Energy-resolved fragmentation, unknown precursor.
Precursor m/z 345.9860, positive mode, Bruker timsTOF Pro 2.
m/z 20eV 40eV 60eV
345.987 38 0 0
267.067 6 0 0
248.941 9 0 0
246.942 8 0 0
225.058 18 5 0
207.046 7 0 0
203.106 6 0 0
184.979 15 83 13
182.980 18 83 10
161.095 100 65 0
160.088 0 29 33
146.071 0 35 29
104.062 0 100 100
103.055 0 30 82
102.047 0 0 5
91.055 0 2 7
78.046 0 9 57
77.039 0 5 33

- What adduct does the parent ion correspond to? [M+H]+
- What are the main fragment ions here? 182.980 C8H8Br+, 104.062 C8H8+, 103.055 C8H7+, 77.039 C6H5+
- Candidate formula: C11H12BrN3O3S
- Which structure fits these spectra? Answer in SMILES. Cc1nc(NS(=O)(=O)c2cc(C)c(Br)cc2C)no1
